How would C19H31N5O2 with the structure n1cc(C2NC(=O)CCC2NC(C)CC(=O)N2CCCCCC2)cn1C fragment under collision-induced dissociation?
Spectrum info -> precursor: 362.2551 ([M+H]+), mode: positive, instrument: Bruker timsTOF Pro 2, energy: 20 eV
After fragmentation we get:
# Major (30-100%)
185.1655 [C10H21N2O+], 246.1241 [C13H16N3O2+], 345.2292 [C19H29N4O2+], 362.2556 [C19H32N5O2+]
# Moderate (5-30%)
142.1232 [C8H16NO+], 168.1389 [C10H18NO+], 178.0980 [C9H12N3O+], 204.1135 [C11H14N3O+], 221.1401 [C11H17N4O+]
# Minor (0-5%)
100.1126 [C6H14N+], 109.0765 [C6H9N2+]
CCS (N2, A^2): 196.1
